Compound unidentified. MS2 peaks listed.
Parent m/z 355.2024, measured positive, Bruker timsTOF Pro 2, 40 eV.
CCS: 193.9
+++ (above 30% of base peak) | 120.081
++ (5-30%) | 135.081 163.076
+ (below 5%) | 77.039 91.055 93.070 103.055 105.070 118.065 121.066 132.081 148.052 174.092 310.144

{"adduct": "[M+H]+", "neutral_mass": "354.1943", "precursor_ion": "C21H27N2O3+", "fragments": "163.076 C10H11O2+; 135.081 C9H11O+; 120.081 C8H10N+", "formula": "C21H26N2O3", "rdbe": "10", "groups": "amide, methoxy, tertiary amine, benzene ring", "smiles": "CN(C)CCc1ccc(NC(=O)C2COc3ccc(OC)cc3C2)cc1"}
